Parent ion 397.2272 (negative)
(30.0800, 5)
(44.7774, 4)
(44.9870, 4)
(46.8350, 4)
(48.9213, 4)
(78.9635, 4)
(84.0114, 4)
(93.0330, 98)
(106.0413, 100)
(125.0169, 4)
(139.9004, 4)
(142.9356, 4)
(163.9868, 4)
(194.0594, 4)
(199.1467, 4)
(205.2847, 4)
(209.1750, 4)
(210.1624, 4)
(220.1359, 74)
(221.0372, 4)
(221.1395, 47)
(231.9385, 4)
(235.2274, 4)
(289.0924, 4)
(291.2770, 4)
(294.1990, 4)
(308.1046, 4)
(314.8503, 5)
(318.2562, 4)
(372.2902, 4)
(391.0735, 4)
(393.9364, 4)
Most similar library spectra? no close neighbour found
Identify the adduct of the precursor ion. [M-H]-
Determine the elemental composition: C22H30N4O3
Peak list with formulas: 308.1046 C17H14N3O3-; 221.1395 C11H17N4O-; 220.1359 C13H18NO2-; 125.0169 C8HN2-; 106.0413 C5H4N3-; 93.0330 C6H5O-
Structural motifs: phenol; alcohol; urea; benzene ring; pyrazole
Connectivity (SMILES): Cn1nc(C2CCC2)cc1NC(=O)N(Cc1cccc(O)c1)C1CCC(O)CC1
Which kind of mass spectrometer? Bruker timsTOF Pro 2
CE: 60 eV
CCS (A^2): 215.2
